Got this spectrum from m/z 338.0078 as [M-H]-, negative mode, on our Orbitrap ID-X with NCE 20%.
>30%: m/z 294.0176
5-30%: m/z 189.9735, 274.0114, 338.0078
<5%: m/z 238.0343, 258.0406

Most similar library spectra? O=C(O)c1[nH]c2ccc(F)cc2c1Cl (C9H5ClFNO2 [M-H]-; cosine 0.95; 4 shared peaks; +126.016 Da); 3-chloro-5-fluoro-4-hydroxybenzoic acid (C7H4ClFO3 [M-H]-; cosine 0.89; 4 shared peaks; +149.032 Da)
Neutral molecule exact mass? 339.0144
What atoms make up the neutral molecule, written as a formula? C12H12ClF2NO4S
PRECURSOR_FORMULA: C12H11ClF2NO4S-
MS2 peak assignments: 294.0176 C11H11ClF2NO2S-, 274.0114 C11H10ClFNO2S-, 189.9735 C6H5ClNO2S-
Annotated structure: O=C(O)c1ccc(S(=O)(=O)NC2CCC(F)(F)C2)c(Cl)c1
